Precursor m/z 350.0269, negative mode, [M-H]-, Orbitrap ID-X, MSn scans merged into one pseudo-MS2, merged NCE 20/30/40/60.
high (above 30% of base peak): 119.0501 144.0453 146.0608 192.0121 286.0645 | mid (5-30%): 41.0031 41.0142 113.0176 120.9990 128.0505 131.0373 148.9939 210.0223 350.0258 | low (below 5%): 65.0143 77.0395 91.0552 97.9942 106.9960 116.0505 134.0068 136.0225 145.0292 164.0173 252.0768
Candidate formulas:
C10H17F3NO3PS2 (+0.6 ppm), C14H13N3O4S2 (-1.6 ppm), C12H7F2N7O2S (-2.3 ppm), C8H9F4N3O8 (+4.6 ppm), C14H17Cl2FNO2P (-4.6 ppm); 60 CHNOPSFCl formulas within 5 ppm
State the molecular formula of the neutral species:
C14H13N3O4S2
Annotated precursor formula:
C14H12N3O4S2-
What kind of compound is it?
Organoheterocyclic compounds > Benzothiazines
Proposed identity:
meloxicam
What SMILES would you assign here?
Cc1cnc(NC(=O)C2=C(O)c3ccccc3S(=O)(=O)N2C)s1
